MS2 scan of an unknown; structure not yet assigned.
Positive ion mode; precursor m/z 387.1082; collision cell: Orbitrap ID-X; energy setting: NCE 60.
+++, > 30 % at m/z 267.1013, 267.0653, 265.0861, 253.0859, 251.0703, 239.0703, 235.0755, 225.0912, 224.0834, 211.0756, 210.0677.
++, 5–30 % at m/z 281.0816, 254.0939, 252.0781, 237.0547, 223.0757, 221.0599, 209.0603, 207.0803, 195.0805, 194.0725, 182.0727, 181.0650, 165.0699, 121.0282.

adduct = [M+H]+
neutral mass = 386.1002
fragments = 267.0653 C16H11O4+; 225.0912 C15H13O2+; 210.0677 C14H10O2+
formula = C20H18O8
rdbe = 12
class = Benzenoids > Benzene and substituted derivatives > Biphenyls and derivatives
smiles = COc1cc(-c2ccc(O)cc2)c(OC)c(O)c1C1=CC(=O)OC1CC(=O)O
name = Terphenolide
